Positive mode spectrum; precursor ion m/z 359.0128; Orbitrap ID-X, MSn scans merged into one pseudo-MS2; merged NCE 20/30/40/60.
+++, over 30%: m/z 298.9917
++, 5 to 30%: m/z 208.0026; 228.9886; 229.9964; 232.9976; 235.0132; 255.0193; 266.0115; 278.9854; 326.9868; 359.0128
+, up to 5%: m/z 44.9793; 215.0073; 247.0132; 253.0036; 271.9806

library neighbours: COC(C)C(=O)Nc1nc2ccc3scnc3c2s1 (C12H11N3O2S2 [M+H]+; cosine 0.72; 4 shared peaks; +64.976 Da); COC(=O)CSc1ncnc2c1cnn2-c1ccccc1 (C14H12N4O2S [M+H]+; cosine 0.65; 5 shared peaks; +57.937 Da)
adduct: [M+H]+
candidate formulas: C10H5F6N4O2P (+0.3 ppm), C14H9F3N2O2S2 (-0.6 ppm), C19H4ClFN4O (-0.7 ppm), C17H11O5PS (-2.7 ppm); 81 CHNOPSFCl formulas within 5 ppm
formula: C14H9F3N2O2S2
fragments: 326.9868 C13H6F3N2OS2+, 298.9917 C12H6F3N2S2+, 278.9854 C12H5F2N2S2+, 271.9806 C11H5F3NS2+, 229.9964 C11H6N2S2+, 228.9886 C11H5N2S2+, 44.9793 CHS+
neutral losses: CH4O (methanol) to 326.9868
smiles: c1(C(=O)OC)cc(C(F)(F)F)nc(SCc2cccs2)c1C#N
